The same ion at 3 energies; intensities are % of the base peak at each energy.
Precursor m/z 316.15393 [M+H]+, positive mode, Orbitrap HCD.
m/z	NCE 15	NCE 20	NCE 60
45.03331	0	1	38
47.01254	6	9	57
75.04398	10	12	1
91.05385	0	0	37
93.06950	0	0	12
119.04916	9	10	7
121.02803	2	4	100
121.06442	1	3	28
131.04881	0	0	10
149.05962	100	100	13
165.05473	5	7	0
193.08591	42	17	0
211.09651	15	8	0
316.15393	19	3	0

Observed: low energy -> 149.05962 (C9H9O2+) base peak; high energy -> 121.02803 (C7H5O2+) base peak.
FRAGMENTS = 193.08591 C11H13O3+; 149.05962 C9H9O2+; 131.04881 C9H7O+; 121.06442 C8H9O+; 121.02803 C7H5O2+; 93.06950 C7H9+; 91.05385 C7H7+; 75.04398 C3H7O2+
FORMULA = C18H21NO4
NAME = 2-(2-ethoxyethoxy)-N-(2-methoxyphenyl)benzamide
SMILES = O(CCOCC)c1ccccc1C(=O)Nc1ccccc1OC
